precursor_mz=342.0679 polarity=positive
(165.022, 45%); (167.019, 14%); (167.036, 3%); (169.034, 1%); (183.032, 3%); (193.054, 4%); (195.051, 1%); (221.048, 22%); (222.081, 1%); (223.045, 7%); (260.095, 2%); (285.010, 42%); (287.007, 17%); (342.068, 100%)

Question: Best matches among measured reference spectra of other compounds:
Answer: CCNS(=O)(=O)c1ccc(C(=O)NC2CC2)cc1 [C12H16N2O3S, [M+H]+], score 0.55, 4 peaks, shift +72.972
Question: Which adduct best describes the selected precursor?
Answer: [M+H]+
Question: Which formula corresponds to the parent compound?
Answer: C14H16ClN3O3S
Question: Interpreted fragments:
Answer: 285.010 C11H10ClN2O3S+, 167.036 C8H8ClN2+, 165.022 C8H6ClN2+
Question: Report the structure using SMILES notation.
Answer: CC(C(=O)NC1CC1)S(=O)(=O)Cc1cn2cc(Cl)ccc2n1
Question: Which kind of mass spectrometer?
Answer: Bruker timsTOF Pro 2
Question: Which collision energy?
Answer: 20 eV
Question: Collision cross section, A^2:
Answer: 175.9
